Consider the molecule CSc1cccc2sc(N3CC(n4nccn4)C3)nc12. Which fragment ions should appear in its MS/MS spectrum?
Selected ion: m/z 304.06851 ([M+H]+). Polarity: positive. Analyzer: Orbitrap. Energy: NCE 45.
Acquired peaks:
Mass = 235.03597 220.01250 219.00482 209.02037 193.99686 187.03262 182.00946 162.02470
RelativeIntensity = 29 28 21 100 26 7 8 12
label = [C11H11N2S2+] [C10H8N2S2+] [C10H7N2S2+] [C9H9N2S2+] [C8H6N2S2+] [C10H7N2S+] [C8H8NS2+] [C8H6N2S+]
